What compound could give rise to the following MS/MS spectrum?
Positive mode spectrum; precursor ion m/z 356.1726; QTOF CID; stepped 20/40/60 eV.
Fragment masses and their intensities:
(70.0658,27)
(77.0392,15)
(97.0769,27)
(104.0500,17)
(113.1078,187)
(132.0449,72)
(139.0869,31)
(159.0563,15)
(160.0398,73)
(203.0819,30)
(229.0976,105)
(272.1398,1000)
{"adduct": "[M+H]+", "neutral_mass": "355.1644", "precursor_ion": "C18H22N5O3+", "fragments": "272.1398 C15H18N3O2+; 229.0976 C13H13N2O2+; 160.0398 C9H6NO2+; 132.0449 C8H6NO+; 113.1078 C6H13N2+", "formula": "C18H21N5O3", "rdbe": "11", "groups": "amide; tertiary amine; benzene ring; piperazine", "smiles": "Cc1noc(C(C)N2CCN(C(=O)Cc3noc4ccccc34)CC2)n1"}
